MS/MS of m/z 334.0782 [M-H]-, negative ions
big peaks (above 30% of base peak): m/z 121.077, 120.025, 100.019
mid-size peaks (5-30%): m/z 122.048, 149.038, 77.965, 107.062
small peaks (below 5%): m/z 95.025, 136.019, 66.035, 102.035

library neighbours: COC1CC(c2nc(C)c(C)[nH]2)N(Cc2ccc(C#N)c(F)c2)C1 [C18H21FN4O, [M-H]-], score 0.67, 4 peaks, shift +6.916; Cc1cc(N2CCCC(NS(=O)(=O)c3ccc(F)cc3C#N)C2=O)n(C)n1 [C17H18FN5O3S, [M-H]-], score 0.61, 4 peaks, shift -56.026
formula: C14H14FN5O2S
fragments: 121.077 C7H9N2-; 120.025 C7H3FN-; 107.062 C6H7N2-; 100.019 C7H2N-; 77.965 NO2S-
smiles: Cn1nc(C2CC2)cc1S(=O)(=O)Nc1n[nH]c2cccc(F)c12
name: 3-cyclopropyl-N-(4-fluoro-1H-indazol-3-yl)-1-methyl-1H-pyrazole-5-sulfonamide
instrument: Bruker timsTOF Pro 2
collision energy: 60 eV
ccs: 173.6
